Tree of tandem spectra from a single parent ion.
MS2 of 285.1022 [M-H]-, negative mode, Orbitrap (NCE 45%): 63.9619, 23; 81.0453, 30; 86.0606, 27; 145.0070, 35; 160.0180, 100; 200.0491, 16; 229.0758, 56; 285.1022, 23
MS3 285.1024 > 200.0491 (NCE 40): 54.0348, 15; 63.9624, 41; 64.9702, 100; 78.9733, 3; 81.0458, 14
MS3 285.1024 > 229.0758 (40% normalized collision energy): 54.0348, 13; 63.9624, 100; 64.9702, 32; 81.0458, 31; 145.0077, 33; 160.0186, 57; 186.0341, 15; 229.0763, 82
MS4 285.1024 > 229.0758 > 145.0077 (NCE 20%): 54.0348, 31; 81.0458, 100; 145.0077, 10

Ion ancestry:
C11H17N4O3S- -(C4H7NO)-> C7H10N3O2S-
C11H17N4O3S- -(C3H4O)-> C8H13N4O2S- -(C4H8N2)-> C4H5N2O2S-
Give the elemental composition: C11H18N4O3S. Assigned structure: CCC(=O)N1CCC(NS(=O)(=O)c2ccnn2C)C1.
